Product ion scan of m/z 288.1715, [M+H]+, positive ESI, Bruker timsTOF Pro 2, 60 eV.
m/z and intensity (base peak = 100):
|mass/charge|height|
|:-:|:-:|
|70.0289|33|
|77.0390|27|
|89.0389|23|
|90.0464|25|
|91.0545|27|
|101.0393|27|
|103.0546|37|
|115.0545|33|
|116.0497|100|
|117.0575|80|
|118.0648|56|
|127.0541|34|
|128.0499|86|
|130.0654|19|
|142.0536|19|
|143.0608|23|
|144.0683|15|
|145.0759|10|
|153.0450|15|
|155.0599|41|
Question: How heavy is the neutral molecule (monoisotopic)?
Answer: 287.1634
Question: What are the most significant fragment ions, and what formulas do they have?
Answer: 128.0499 C9H6N+, 117.0575 C8H7N+, 116.0497 C8H6N+
Question: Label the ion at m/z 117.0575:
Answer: C8H7N+
Question: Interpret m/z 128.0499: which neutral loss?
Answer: C7H16N2O2
Question: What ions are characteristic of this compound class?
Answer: 91.0545 = benzyl/tropylium, 77.0390 = phenyl
Question: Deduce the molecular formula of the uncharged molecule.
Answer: C16H21N3O2
Question: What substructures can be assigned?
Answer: nitrile; urea; benzene ring; morpholine
Question: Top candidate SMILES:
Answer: CC(C)N(C)C(=O)N1CCOC(c2cccc(C#N)c2)C1
Question: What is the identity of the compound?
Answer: 2-(3-cyanophenyl)-N-methyl-N-(propan-2-yl)morpholine-4-carboxamide
